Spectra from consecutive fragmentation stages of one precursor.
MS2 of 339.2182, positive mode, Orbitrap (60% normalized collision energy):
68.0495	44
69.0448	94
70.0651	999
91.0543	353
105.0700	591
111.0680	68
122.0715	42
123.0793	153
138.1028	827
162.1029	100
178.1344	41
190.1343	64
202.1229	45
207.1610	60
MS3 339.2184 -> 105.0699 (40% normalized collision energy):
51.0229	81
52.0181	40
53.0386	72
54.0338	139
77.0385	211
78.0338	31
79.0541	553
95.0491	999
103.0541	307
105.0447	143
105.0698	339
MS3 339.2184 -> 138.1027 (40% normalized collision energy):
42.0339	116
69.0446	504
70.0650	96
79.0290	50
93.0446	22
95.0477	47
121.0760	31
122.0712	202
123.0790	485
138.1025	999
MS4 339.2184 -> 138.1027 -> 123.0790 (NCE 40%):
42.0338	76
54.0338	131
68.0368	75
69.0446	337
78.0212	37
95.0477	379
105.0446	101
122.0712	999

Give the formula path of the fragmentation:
C20H27N4O+ -(C12H18N4O)-> C8H9+
C20H27N4O+ -(C13H15NO)-> C7H12N3+ -(CH3)-> C6H9N3+
- What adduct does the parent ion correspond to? [M+H]+
- Which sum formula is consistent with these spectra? C20H26N4O
- SMILES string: CC(C)c1nccc(NC2CCN(C(=O)CCc3ccccc3)C2)n1
